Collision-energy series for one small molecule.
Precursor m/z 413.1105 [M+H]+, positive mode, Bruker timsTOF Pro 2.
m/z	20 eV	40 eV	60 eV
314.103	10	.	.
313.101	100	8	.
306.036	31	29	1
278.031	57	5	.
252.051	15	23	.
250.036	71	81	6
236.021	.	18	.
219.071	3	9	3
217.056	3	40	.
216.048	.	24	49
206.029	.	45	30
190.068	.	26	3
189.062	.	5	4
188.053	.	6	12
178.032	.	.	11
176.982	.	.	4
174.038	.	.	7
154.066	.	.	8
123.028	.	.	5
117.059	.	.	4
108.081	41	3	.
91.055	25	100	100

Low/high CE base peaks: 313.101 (C17H17N2O2S+) / 91.055 (C7H7+).
Fragments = 313.101 C17H17N2O2S+; 306.036 C13H12N3O2S2+; 216.048 C12H10NOS+; 188.053 C11H10NS+; 178.032 C9H8NOS+; 108.081 C7H10N+; 91.055 C7H7+
Formula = C20H20N4O2S2
Smiles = Cc1nnsc1C(=O)Nc1sc2c(c1C(=O)NCc1ccccc1)CCCC2
